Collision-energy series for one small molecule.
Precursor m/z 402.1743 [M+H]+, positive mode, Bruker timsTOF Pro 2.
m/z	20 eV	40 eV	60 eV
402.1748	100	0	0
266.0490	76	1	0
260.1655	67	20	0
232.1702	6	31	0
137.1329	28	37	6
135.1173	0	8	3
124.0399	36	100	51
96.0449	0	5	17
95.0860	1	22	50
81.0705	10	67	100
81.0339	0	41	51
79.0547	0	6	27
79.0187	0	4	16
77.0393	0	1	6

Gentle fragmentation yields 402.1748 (C22H28NO4S+) as the main ion, while stronger fragmentation makes 81.0705 (C6H9+) the main ion.
fragments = 266.0490 C12H12NO4S+; 260.1655 C16H22NO2+; 232.1702 C15H22NO+; 137.1329 C10H17+; 124.0399 C6H6NO2+; 96.0449 C5H6NO+; 95.0860 C7H11+; 81.0705 C6H9+
formula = C22H27NO4S
smiles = c1(S(=O)(=O)Cc2ccc(C(=O)NC3CC4CCC3(C)C4(C)C)o2)ccccc1
